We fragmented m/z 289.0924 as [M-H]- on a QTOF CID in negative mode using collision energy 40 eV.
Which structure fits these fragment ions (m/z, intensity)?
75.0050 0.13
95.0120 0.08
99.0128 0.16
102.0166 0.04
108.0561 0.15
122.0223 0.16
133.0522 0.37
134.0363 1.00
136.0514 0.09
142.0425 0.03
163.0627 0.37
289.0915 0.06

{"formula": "C11H13F3N4O2", "smiles": "COC1(C(F)(F)F)CN(C(=O)Nc2ccnnc2C)C1"}
